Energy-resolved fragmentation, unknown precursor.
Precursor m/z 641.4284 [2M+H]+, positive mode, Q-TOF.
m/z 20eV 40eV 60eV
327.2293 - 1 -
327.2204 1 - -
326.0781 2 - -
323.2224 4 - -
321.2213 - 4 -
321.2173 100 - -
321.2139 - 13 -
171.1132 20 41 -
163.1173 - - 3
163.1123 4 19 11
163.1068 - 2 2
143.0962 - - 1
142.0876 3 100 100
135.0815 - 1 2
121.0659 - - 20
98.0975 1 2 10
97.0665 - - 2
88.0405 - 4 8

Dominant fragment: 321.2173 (C18H29N2O3+) at low energy, 142.0876 (C7H12NO2+) at high energy.
- Formula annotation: C18H28N2O3
- Tentative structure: CCCOc1ccc(CNC(=O)N2CCCC(CO)C2)c(C)c1
